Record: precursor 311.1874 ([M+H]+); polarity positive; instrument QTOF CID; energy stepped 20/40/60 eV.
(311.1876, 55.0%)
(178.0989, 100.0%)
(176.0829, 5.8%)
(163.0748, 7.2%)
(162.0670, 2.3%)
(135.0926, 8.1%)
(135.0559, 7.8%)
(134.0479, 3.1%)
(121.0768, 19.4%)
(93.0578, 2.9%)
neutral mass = 310.1794
formula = C18H22N4O
fragments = 178.0989 C9H12N3O+; 135.0926 C8H11N2+; 121.0768 C7H9N2+
smiles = CN(C)c1ccc(CNC(=O)N2CCc3ccccc3C2)cn1
name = N-{[6-(dimethylamino)pyridin-3-yl]methyl}-1,2,3,4-tetrahydroisoquinoline-2-carboxamide
